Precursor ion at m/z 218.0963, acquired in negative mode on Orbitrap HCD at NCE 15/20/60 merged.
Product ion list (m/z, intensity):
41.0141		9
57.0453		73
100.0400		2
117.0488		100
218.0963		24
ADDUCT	[M-H]-
FORMULA	C8H17N3O2S
CLASS	Carboxylic acids and derivatives
SMILES	CC(N)=NCCSCCC(N)C(=O)O
